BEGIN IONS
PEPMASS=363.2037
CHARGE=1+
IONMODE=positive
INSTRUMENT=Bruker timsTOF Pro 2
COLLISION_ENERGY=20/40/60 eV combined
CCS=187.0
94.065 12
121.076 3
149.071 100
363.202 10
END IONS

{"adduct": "[M+H]+", "neutral_mass": "362.1954", "candidate_formulas": "C11H23F5N8 (-0.4 ppm), C18H26N4O4 (+2.8 ppm), C15H30ClF3N2O2 (+4.5 ppm), C17H29F2N2O2P (+8.2 ppm), C23H26N2O2 (-8.3 ppm); 40 CHNOPSFCl formulas within 10 ppm", "formula": "C18H26N4O4", "rdbe": "8", "groups": "carboxylic acid; amide; pyridine", "smiles": "CC(=O)N(CC(=O)O)C1CCCN(C(=O)c2ccc(N(C)C)nc2)CC1"}
